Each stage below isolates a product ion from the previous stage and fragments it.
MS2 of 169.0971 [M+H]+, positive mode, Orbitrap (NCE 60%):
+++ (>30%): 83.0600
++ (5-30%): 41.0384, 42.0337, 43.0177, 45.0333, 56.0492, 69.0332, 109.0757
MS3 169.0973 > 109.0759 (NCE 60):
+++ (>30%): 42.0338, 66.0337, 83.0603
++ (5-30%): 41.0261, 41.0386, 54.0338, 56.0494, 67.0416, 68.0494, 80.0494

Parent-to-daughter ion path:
C8H13N2O2+ -(C2H4O2)-> C6H9N2+
Which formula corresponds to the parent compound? C8H12N2O2. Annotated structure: n1c(C)ccn1CC(C)C(=O)O.
